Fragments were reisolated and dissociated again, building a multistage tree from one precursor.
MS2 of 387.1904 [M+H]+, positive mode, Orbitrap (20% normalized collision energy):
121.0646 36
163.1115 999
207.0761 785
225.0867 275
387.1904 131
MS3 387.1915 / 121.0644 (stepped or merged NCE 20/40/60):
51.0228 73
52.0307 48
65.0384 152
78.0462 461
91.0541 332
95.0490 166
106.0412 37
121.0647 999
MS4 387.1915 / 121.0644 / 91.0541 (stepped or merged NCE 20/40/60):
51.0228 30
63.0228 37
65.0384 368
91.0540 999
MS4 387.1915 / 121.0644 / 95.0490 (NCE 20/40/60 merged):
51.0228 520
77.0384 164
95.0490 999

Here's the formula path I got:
C21H27N2O5+, minus C13H18N2O4 gives C8H9O+, minus CH2O gives C7H7+
C21H27N2O5+, minus C13H18N2O4 gives C8H9O+, minus C2H2 gives C6H7O+
Question: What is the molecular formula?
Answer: C21H26N2O5
Question: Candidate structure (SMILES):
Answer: COc1ccc(CC(C)(C)NCC(O)c2cc(O)cc3c2OCC(=O)N3)cc1
Question: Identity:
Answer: Olodaterol
